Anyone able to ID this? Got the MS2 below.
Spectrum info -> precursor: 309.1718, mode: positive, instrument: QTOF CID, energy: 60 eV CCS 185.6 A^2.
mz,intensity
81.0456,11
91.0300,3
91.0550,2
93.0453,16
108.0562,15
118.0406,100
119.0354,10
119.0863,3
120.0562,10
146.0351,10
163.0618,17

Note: [M+H]+ assumed; M = 309.1718 - 1.0073 = 308.1645 Da.
Candidate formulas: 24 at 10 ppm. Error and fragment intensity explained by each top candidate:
C15H21FN4O2 -1.1 ppm, 100%
C18H20N4O +2.6 ppm, 100%
C16H25N2O2P -2.7 ppm, 100%
C17H25ClN2O -3.3 ppm, 100%
C11H17FN10 +7.6 ppm, 100%
Explained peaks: C18H20N4O ties C11H17FN10. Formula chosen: C18H20N4O (+2.6 ppm, RDBE 11).
Formulas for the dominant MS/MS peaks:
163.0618 C7H7N4O+, loss of C11H14
146.0351 C7H4N3O+, loss of C11H17N
120.0562 C6H6N3+, loss of C12H15NO
119.0863 C9H11+, loss of C9H10N4O
118.0406 C6H4N3+, loss of C12H17NO
Answer: C18H20N4O, c1cc2nncn2cc1C(=O)NC(C)(C)c1ccc(CC)cc1
